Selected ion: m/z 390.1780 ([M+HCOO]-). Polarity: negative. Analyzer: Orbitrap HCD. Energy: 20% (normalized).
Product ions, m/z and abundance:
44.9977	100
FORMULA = C17H23N5O3
SMILES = COc1cc(OC)nc(NCc2ccnc(N3CCCC(O)C3)c2)n1
